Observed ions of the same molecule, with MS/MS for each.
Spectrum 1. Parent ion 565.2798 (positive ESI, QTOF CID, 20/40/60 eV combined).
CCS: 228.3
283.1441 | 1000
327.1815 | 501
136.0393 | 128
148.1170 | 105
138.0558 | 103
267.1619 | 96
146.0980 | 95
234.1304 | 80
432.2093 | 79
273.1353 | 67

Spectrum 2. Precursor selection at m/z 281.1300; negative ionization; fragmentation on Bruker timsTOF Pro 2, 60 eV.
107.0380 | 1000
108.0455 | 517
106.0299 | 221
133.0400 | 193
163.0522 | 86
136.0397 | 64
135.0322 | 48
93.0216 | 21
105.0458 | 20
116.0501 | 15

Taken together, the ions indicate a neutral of 282.1363 from 565.2798 as [2M+H]+; 282.1373 from 281.1300 as [M-H]-.
Molecular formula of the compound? C17H18N2O2
What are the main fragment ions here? from the [2M+H]+ precursor, 283.1441 C17H19N2O2+; 146.0980 C10H12N+; 138.0558 C7H8NO2+; 136.0393 C7H6NO2+
Write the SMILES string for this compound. Cc1cc(=O)[nH]cc1C(=O)N1CCCC1c1ccccc1
Name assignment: 4-methyl-5-(2-phenylpyrrolidine-1-carbonyl)-1,2-dihydropyridin-2-one
